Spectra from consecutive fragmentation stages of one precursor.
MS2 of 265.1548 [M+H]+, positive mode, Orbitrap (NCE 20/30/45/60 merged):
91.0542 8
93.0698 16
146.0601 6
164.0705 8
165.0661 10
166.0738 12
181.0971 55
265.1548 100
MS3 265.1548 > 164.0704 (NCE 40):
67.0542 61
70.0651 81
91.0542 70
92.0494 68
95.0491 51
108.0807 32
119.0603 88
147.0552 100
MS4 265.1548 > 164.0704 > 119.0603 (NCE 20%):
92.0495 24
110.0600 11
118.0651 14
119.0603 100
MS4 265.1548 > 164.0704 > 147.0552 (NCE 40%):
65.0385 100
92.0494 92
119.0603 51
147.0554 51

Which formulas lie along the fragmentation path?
C14H21N2O3+ -(C5H11NO)-> C9H10NO2+
1. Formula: C14H20N2O3
2. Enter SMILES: CC(C)c1cc(C(=O)NC2(C)CCOC2)cc(=O)[nH]1
